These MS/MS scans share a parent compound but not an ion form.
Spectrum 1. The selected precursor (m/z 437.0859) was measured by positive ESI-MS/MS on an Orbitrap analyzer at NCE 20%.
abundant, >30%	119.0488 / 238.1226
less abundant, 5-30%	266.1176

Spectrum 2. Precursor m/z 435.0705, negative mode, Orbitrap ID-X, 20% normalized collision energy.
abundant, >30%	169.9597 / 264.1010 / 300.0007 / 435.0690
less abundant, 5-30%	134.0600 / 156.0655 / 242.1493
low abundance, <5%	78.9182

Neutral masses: 436.0786 from 437.0859 as [M+H]+, 436.0778 from 435.0705 as [M-H]-.
- Composition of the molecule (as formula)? C23H21BrN2O2
- What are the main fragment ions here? from the [M-H]- precursor, 300.0007 C15H11BrNO-, 264.1010 C17H14NO2-, 169.9597 C6H5BrN-, 134.0600 C8H8NO-
- Annotation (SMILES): c1cc(C(=O)NC(Cc2ccccc2)C(=O)Nc2ccc(Br)cc2)ccc1C
